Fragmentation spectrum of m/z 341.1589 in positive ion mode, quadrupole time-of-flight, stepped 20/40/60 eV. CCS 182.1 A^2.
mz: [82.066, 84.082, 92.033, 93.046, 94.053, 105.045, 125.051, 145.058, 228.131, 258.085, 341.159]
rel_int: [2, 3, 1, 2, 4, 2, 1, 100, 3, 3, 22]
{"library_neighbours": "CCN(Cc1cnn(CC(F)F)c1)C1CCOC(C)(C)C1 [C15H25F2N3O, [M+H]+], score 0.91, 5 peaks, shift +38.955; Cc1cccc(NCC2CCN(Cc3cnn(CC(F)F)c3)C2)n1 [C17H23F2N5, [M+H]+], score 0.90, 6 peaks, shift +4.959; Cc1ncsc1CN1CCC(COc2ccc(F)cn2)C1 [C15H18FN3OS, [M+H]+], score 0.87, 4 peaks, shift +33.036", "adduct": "[M+H]+", "formula": "C16H19F3N4O", "fragments": "84.082 C5H10N+", "groups": "tertiary amine; pyridine; piperidine; pyrazole; aryl fluoride", "smiles": "Fc1cccnc1OC1CCN(Cc2cnn(CC(F)F)c2)CC1", "name": "2-[(1-{[1-(2,2-difluoroethyl)-1H-pyrazol-4-yl]methyl}piperidin-4-yl)oxy]-3-fluoropyridine"}
